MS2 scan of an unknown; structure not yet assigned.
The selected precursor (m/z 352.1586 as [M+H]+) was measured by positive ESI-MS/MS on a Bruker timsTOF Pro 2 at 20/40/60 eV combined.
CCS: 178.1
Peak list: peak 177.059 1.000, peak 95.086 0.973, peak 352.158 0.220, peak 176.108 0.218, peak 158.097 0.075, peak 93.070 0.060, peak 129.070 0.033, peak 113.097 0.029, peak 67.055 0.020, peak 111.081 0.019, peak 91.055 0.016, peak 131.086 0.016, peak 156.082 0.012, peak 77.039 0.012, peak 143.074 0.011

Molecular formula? C18H25NO4S
Connectivity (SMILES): O=S(=O)(CCC1CCCCO1)N1CCC2(C1)OCc1ccccc12
